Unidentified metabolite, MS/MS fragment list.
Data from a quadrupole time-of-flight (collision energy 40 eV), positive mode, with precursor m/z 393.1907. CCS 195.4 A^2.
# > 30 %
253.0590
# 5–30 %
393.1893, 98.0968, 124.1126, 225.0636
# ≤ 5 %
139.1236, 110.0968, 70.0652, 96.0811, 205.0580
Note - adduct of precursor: [M+H]+
From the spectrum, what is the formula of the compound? C20H23F3N4O
Candidate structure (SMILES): CN1C2CCC1CN(C(=O)c1ccc(Cn3ccc(C(F)(F)F)n3)cc1)CC2
Q: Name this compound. 9-methyl-3-(4-{[3-(trifluoromethyl)-1H-pyrazol-1-yl]methyl}benzoyl)-3,9-diazabicyclo[4.2.1]nonane
